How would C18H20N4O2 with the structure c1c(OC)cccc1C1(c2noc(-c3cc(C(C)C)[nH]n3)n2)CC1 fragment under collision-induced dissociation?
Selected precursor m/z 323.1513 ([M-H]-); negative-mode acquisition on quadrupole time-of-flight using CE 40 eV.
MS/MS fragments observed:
Product m/z    rel_int (%)
-----------------------------
118.0308       11
118.0412       8
134.0362       100
134.0730       49
135.0440       86
150.0675       66
161.0460       7
171.0566       38
172.0643       24
198.0429       7
308.1268       8
323.1513       12
CCS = 189.7
